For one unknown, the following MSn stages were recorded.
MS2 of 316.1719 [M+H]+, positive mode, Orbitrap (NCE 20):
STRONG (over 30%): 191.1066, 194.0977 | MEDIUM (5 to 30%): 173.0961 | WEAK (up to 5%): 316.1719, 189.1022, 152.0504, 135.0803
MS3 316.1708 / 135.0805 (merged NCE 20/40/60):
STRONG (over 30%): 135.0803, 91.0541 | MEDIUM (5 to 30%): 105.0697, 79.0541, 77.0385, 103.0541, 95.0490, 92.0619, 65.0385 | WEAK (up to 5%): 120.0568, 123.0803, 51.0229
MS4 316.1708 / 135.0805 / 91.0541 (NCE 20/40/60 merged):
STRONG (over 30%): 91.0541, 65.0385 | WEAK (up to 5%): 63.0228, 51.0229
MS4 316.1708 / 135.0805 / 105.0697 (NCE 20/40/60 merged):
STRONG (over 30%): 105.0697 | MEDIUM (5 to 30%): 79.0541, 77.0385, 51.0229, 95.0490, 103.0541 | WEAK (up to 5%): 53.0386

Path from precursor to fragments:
C19H23FNO2+, minus C10H12FNO gives C9H11O+, minus C2H4O gives C7H7+
C19H23FNO2+, minus C10H12FNO gives C9H11O+, minus CH2O gives C8H9+
Q: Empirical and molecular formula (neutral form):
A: C19H22FNO2
Q: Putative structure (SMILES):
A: COc1ccc(CCCC(=O)Nc2cccc(F)c2C)c(C)c1
